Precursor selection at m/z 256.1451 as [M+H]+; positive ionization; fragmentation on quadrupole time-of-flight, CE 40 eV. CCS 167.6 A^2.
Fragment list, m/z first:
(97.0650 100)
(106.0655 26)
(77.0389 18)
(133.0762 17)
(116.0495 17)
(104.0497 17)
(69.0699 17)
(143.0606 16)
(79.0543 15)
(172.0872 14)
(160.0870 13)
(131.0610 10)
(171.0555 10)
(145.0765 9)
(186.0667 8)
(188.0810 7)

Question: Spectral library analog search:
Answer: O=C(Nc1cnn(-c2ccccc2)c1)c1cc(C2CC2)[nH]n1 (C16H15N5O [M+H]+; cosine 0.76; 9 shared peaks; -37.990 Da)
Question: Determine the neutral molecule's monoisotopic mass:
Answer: 255.1372
Question: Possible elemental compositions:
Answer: C15H17N3O (+2.6 ppm), C14H22ClNO (-4.6 ppm), C7H21N5O3S (+5.1 ppm); 11 CHNOPSFCl formulas within 10 ppm
Question: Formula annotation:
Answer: C15H17N3O
Question: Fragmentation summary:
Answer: 172.0872 C10H10N3+, 171.0555 C10H7N2O+, 160.0870 C9H10N3+, 143.0606 C9H7N2+, 97.0650 C6H9O+, 79.0543 C6H7+, 77.0389 C6H5+, 69.0699 C5H9+
Question: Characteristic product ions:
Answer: 77.0389 = phenyl
Question: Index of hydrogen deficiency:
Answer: 9
Question: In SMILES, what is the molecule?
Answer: CC1(C)CC1C(=O)Nc1cnn(-c2ccccc2)c1
